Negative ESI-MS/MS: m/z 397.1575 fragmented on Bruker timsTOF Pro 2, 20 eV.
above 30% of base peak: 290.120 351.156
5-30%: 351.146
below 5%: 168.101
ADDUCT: [M+HCOO]-
NEUTRAL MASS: 352.1598
FORMULA: C18H22F2N2O3
FRAGMENTS: 351.156 C18H21F2N2O3-; 290.120 C16H17FNO3-
SMILES: c1(F)cc(F)ccc1C(CC(=O)N1CCOCC12CCC2)NC(C)=O
